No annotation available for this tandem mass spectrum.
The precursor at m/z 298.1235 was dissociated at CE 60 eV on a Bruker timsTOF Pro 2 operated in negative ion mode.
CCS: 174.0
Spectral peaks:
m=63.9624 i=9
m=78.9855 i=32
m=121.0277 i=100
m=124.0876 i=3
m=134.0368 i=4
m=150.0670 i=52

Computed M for [M-H]-: 298.1235 + 1.0073 = 299.1308
Mass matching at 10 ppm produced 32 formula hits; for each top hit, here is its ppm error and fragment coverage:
C13H18F5NO -0.3 ppm, 80%
C13H21N3O3S +1.4 ppm, 100%
C15H19F2NO3 -8.4 ppm, 96%
C13H18FN3O4 +8.8 ppm, 96%
The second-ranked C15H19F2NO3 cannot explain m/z 63.9624, whereas C13H21N3O3S assigns it as O2S-.
Preferred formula C13H21N3O3S -- +1.4 ppm, RDBE 5, strongest fragment support.
Explained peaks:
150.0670 C7H8N3O-, loss of C6H12O2S
134.0368 C6H4N3O-, loss of C7H16O2S
78.9855 CH3O2S-, loss of C12H17N3O
63.9624 O2S-, loss of C13H20N3O
Fragment-to-structure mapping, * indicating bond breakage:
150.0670 *C(=O)Nc1cc(CCC)[nH]n1
78.9855 *CS(*)(=O)=O
The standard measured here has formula C13H21N3O3S and structure CCCc1cc(NC(=O)CS(=O)(=O)C2CCCC2)n[nH]1.
